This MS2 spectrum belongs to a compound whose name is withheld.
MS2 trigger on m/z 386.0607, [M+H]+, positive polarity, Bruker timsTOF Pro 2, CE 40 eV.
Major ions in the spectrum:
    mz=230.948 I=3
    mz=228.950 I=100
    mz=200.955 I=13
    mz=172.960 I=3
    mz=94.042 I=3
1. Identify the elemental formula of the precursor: C16H21BrNO5+
2. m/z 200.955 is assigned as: C7H6BrO2+
3. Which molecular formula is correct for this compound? C16H20BrNO5
4. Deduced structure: CCCOc1c(Br)cc(C(=O)N2CCCC2C(=O)O)cc1OC
